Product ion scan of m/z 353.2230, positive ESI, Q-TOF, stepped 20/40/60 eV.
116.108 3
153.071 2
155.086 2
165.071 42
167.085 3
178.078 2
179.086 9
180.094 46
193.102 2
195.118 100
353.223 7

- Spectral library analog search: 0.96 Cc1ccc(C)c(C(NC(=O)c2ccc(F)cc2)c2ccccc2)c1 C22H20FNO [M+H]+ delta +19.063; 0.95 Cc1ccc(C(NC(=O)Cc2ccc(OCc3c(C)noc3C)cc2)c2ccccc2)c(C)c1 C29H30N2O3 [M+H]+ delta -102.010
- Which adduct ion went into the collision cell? [M+H]+
- Deduce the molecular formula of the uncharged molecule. C22H28N2O2
- Enter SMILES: Cc1cccc(C(NC(=O)N2CCC(CO)CC2)c2cccc(C)c2)c1
- Exam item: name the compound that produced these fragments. N-[bis(3-methylphenyl)methyl]-4-(hydroxymethyl)piperidine-1-carboxamide
